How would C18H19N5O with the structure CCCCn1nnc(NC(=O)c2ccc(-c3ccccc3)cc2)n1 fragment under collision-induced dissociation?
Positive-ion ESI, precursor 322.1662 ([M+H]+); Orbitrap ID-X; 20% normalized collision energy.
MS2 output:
mz,intensity
155.0851,2
181.0647,36
238.0973,3
266.1035,62
304.1556,7
322.1659,100
